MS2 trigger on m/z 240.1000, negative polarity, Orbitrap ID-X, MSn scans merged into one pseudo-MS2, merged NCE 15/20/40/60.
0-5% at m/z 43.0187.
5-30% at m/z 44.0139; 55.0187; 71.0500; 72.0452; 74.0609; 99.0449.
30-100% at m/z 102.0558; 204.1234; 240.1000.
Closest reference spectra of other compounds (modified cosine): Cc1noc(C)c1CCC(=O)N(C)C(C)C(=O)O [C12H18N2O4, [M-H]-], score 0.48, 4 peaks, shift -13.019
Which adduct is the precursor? [M+Cl]-
Identify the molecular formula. C9H19NO4
Give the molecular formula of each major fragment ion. 204.1234 C9H18NO4-, 102.0558 C4H8NO2-, 99.0449 C5H7O2-, 74.0609 C3H8NO-, 72.0452 C3H6NO-, 71.0500 C4H7O-, 55.0187 C3H3O-, 44.0139 CH2NO-
Into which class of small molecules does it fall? Fatty Acyls / Fatty amides
Structural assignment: CC(C)(CO)C(O)C(=O)NCCCO
